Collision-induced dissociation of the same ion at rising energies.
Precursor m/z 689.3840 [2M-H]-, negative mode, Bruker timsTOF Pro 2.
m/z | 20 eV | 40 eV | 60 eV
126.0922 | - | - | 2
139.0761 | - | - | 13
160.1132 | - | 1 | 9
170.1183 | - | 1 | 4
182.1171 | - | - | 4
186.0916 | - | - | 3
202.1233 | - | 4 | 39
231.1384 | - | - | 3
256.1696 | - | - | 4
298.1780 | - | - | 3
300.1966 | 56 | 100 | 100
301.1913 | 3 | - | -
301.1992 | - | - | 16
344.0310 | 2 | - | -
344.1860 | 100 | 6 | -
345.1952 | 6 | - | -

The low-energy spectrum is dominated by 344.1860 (C20H26NO4-), the high-energy spectrum by 300.1966 (C19H26NO2-).
{"fragments": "344.1860 C20H26NO4-; 300.1966 C19H26NO2-; 202.1233 C13H16NO-; 139.0761 C8H11O2-", "formula": "C20H27NO4", "smiles": "CC1CCC(CCC(=O)N2CCC(C(=O)O)(c3ccccc3)CC2)O1"}
